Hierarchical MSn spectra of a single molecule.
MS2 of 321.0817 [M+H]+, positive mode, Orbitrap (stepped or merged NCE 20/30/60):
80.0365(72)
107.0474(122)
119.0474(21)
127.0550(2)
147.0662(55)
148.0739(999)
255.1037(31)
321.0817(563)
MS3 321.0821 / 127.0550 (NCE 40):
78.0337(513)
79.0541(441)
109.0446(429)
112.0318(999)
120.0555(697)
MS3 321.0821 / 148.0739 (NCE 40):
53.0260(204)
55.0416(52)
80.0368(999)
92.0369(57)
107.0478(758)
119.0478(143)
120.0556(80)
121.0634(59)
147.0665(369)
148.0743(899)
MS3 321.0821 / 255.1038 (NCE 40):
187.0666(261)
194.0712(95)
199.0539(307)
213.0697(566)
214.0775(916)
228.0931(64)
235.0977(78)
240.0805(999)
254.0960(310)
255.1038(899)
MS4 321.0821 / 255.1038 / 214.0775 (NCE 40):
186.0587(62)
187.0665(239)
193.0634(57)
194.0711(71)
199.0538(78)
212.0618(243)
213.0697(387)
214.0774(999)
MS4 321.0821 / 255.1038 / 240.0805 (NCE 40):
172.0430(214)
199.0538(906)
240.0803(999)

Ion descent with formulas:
C14H14FN4O2S+, minus C7H6FO2S gives C7H8N4+
Best-fit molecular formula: C14H13FN4O2S. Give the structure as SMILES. Cc1nc2c(NS(=O)(=O)c3ccc(F)c(C)c3)cccn2n1. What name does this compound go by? 4-FLUORO-3-METHYL-N-{2-METHYL-[1,2,4]TRIAZOLO[1,5-A]PYRIDIN-8-YL}BENZENE-1-SULFONAMIDE.
